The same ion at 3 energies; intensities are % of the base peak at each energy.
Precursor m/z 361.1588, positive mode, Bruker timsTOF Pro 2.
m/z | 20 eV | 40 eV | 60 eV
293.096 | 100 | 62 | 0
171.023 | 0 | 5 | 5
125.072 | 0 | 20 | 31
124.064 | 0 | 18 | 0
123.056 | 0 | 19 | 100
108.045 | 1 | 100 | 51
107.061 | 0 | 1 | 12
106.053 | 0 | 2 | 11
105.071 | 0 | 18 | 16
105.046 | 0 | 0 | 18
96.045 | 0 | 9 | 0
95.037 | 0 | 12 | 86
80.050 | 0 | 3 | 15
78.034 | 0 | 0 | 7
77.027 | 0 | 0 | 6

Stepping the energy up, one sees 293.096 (C14H17N2O3S+) lose its lead to 123.056 (C6H7N2O+).
{"adduct": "[M+H]+", "formula": "C19H24N2O3S", "smiles": "O=S(=O)(CCc1ccccc1)NCc1ccc(OC2CCCC2)nc1"}
